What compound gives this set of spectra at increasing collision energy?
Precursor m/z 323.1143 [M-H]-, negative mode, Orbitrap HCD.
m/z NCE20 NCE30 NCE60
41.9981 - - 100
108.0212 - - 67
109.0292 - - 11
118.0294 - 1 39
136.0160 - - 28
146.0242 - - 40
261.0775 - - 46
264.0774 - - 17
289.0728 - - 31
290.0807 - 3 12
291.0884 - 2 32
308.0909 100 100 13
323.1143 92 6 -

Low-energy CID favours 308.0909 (C16H12N4O3-), whereas high-energy CID favours 41.9981 (CNO-).
Q: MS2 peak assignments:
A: 308.0909 C16H12N4O3-; 291.0884 C16H11N4O2-; 290.0807 C16H10N4O2-; 289.0728 C16H9N4O2-; 261.0775 C15H9N4O-; 146.0242 C8H4NO2-; 118.0294 C7H4NO-; 109.0292 C6H5O2-
Q: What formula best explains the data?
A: C17H16N4O3
Q: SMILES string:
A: COc1ccc(O)c(C(=O)NCc2ccc(-n3ccnc3)nc2)c1
